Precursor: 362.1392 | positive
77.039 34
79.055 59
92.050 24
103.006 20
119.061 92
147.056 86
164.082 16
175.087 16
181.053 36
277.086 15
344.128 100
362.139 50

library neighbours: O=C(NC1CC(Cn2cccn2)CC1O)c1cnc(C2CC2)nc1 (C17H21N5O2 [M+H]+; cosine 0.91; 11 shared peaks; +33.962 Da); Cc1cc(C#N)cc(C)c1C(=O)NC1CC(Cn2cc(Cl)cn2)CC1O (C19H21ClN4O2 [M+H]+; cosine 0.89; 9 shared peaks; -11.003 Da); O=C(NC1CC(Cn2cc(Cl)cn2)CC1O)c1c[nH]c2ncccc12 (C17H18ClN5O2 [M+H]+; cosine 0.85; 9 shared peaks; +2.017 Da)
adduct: [M+H]+
formula: C17H20ClN5O2
smiles: O=C(NC1CC(Cn2cc(Cl)cn2)CC1O)c1cnc(C2CC2)nc1
instrument: Bruker timsTOF Pro 2
collision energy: stepped 20/40/60 eV
ccs: 192.7
